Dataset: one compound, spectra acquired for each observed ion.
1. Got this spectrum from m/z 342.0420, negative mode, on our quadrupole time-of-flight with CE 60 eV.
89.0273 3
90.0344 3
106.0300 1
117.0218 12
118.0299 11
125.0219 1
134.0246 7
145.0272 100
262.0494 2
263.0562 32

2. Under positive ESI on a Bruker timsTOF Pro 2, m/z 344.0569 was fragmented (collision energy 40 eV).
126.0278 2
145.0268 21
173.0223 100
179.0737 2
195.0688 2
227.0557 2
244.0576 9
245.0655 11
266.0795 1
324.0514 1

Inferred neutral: 343.0493 from 342.0420 as [M-H]-, 343.0496 from 344.0569 as [M+H]+
Question: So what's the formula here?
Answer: C15H12F3NO3S
Question: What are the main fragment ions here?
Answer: from the [M+H]+ precursor, 145.0268 C7H4F3+
Question: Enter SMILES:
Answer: N(C(=O)c1cccc(C(F)(F)F)c1)c1ccc(S(C)(=O)=O)cc1
